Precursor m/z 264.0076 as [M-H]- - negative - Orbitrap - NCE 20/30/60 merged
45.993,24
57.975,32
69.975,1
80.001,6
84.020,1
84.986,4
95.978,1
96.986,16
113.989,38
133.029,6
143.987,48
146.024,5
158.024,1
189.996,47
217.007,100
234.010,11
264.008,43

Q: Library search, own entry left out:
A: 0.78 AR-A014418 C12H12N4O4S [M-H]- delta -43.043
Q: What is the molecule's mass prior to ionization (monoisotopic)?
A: 265.0157
Q: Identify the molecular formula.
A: C10H7N3O4S
Q: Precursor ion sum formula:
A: C10H6N3O4S-
Q: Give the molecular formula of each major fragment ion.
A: 234.010 C10H6N2O3S-, 217.007 C10H5N2O2S-, 143.987 C3H2N3O2S-, 113.989 C3H2N2OS-, 96.986 C3HN2S-, 84.986 C2HN2S-, 45.993 NO2-
Q: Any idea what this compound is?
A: Tizoxanide
Q: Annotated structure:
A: O=C(Nc1ncc([N+](=O)[O-])s1)c1ccccc1O
